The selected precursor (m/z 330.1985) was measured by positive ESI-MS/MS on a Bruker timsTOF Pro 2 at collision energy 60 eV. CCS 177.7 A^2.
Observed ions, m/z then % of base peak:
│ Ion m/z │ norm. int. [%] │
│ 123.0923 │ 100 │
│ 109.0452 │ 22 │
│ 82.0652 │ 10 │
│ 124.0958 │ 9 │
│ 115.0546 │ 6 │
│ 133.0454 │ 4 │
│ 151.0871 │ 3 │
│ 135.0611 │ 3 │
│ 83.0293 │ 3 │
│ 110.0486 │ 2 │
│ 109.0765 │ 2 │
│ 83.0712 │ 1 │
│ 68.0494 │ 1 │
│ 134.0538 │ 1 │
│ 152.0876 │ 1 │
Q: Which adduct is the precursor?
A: [M+H]+
Q: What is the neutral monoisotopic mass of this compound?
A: 329.1903
Q: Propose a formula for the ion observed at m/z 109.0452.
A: C7H6F+
Q: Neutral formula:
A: C19H24FN3O
Q: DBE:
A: 9
Q: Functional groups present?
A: amide, benzene ring, pyrazole, aryl fluoride
Q: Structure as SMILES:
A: Cc1nn(C)c(C)c1CC(=O)NCC1(c2ccc(F)cc2)CCC1
